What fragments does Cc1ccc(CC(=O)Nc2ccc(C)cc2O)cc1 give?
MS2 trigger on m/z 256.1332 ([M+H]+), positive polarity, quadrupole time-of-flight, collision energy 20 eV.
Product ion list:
105.070,66 <C8H9+> / 107.049,6 <C7H7O+> / 124.076,100 <C7H10NO+> / 256.134,16 <C16H18NO2+>
